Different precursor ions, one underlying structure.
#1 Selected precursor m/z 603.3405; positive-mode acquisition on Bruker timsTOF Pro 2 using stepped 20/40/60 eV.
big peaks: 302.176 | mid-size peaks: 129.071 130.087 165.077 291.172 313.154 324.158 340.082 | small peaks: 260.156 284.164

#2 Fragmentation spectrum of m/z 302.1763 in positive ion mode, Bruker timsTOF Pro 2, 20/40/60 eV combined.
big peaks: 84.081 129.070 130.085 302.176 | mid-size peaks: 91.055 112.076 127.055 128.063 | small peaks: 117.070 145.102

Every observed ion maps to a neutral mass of 301.1666 from 603.3405 as [2M+H]+, 301.1690 from 302.1763 as [M+H]+.
Formula: C18H23NO3. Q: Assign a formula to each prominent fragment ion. from the [M+H]+ precursor, 130.085 C6H12NO2+, 129.070 C10H9+, 128.063 C10H8+, 112.076 C6H10NO+, 84.081 C5H10N+. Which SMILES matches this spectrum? CC1(C(=O)O)CCN(C(=O)CC2CCc3ccccc3C2)C1.
